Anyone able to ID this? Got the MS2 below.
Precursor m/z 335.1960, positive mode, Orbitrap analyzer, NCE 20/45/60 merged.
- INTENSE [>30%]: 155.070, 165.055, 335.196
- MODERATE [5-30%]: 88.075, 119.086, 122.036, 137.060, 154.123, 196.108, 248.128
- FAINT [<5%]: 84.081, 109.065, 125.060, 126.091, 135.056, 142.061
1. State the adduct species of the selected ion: [M+H]+
2. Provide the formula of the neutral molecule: C18H26N2O4
3. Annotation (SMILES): COc1cc(OC)cc(C(=O)NCC2(N3CCOCC3)CCC2)c1
